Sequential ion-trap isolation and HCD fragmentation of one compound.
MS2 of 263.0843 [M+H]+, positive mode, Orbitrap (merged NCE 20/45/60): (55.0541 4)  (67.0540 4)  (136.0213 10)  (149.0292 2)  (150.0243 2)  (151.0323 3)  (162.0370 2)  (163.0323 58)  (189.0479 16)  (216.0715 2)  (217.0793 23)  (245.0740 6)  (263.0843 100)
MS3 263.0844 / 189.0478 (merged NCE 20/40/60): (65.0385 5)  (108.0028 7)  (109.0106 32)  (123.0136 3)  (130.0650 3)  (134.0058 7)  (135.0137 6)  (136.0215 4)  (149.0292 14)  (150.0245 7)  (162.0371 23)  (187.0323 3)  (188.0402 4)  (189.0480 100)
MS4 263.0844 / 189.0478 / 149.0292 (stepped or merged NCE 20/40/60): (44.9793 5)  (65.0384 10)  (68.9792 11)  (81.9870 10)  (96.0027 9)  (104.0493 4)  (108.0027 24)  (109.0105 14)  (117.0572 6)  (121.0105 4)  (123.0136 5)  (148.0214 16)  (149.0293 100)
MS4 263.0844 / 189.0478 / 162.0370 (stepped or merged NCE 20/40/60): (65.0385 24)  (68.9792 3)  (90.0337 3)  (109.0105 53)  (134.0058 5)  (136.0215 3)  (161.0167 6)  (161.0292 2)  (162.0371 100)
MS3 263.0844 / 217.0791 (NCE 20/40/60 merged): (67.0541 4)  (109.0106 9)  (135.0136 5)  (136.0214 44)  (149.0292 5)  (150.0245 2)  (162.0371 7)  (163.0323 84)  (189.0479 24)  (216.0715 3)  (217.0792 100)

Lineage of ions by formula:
C13H15N2O2S+, minus C3H6O2 gives C10H9N2S+, minus C2H2N gives C8H7NS+
C13H15N2O2S+, minus C3H6O2 gives C10H9N2S+, minus CHN gives C9H8NS+
C13H15N2O2S+, minus CH2O2 gives C12H13N2S+
formula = C13H14N2O2S
smiles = O=C(O)C1CCN(c2nc3ccccc3s2)CC1
